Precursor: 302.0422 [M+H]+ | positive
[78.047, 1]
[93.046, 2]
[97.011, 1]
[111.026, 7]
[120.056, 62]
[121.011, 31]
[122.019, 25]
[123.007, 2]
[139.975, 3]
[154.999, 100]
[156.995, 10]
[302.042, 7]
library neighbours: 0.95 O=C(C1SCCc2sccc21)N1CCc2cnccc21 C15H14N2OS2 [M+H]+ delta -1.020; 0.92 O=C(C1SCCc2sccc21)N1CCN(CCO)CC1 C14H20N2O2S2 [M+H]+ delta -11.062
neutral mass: 301.0344
formula: C14H11N3OS2
fragments: 154.999 C7H7S2+, 122.019 C7H6S+, 121.011 C7H5S+, 120.056 C6H6N3+, 111.026 C6H7S+
smiles: c1cncc(C#N)c1NC(=O)C1SCCc2sccc21
instrument: Bruker timsTOF Pro 2
collision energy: stepped 20/40/60 eV
ccs: 168.8
